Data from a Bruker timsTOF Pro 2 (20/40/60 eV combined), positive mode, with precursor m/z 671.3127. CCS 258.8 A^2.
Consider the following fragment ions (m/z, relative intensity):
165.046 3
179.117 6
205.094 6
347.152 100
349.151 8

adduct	[2M+Na]+
formula	C15H24N4O2S
smiles	Cc1nc(CNC(=O)NCCC(=O)NC2CCCC2)sc1C
